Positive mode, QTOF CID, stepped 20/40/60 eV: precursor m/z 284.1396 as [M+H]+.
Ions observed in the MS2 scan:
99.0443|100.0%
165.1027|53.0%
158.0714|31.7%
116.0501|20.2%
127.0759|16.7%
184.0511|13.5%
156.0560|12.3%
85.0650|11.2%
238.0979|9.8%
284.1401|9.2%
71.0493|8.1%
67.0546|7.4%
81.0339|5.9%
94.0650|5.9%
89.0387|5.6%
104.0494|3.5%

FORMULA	C16H17N3O2
GROUPS	benzene ring, indole
NAME	5-[5-(3-ethoxycyclobutyl)-1,2,4-oxadiazol-3-yl]-1H-indole
SMILES	CCOC1CC(c2nc(-c3ccc4[nH]ccc4c3)no2)C1
